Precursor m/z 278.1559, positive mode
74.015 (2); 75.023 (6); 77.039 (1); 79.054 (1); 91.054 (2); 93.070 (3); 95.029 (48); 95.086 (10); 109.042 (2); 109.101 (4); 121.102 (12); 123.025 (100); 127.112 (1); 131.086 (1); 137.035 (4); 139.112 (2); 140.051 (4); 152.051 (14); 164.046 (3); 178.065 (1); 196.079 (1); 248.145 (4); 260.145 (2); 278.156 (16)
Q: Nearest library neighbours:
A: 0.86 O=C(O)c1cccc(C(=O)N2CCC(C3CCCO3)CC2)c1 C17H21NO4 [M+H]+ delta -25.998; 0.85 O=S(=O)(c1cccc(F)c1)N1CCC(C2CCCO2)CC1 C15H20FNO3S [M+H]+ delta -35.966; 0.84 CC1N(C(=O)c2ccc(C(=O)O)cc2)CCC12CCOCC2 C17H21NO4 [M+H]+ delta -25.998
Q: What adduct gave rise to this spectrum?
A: [M+H-H2O]+
Q: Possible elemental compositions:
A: C16H22FNO3 (+2.8 ppm), C12H21N7S (+4.3 ppm), C19H21NO2 (+6.6 ppm), C11H25N3O4S (+8.8 ppm); 18 CHNOPSFCl formulas within 10 ppm
Q: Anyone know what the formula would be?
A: C16H22FNO3
Q: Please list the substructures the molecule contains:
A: amide, alcohol, benzene ring, aryl fluoride
Q: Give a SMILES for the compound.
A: CC(C)(CNC(=O)c1cccc(F)c1)C1(O)CCOCC1
Q: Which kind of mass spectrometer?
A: Bruker timsTOF Pro 2
Q: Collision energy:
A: 20/40/60 eV combined
Q: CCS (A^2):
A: 161.5
